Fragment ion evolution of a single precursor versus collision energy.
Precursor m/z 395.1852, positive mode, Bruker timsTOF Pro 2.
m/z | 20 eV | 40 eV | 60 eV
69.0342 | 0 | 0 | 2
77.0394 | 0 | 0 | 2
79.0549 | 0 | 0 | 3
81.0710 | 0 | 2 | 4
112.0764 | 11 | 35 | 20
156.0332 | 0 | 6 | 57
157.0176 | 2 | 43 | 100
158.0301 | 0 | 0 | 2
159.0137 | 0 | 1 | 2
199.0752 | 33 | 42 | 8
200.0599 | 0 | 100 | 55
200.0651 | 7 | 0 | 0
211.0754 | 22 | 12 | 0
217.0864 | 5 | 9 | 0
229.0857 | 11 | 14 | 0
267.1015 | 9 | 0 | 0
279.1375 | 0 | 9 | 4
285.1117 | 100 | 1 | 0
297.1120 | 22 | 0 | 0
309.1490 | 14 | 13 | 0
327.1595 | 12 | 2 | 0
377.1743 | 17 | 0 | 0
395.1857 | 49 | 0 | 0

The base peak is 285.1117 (C12H18ClN4O2+) when the collision energy is low and 157.0176 (C6H6ClN2O+) when it is high.
{"adduct": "[M+H]+", "formula": "C19H27ClN4O3", "smiles": "C1CC2(CCO1)CCN(C(=O)c1nn(C)c(C)c1Cl)CCN2C(=O)C1CC1"}
